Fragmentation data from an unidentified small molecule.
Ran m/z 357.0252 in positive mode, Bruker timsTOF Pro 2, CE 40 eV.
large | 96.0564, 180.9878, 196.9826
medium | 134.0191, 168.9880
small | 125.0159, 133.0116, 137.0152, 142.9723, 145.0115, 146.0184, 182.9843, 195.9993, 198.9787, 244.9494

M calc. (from [M+H]+): 357.0252 - 1.0073 = 356.0179 Da
formula_candidates=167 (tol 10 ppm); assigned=C13H13ClN4O2S2; error=+3.0 ppm; rdbe=9
Top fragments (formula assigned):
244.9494 C9H6ClO2S2+, loss of C4H8N4
180.9878 C9H6ClS+, loss of C4H8N4O2S
168.9880 C8H6ClS+, loss of C5H8N4O2S
146.0184 C9H6S+, loss of C4H8ClN4O2S
96.0564 C4H6N3+, loss of C9H8ClNO2S2
Verdict: Cc1sc2ccc(Cl)cc2c1S(=O)(=O)NC(C)c1nc[nH]n1 (formula C13H13ClN4O2S2).
Closely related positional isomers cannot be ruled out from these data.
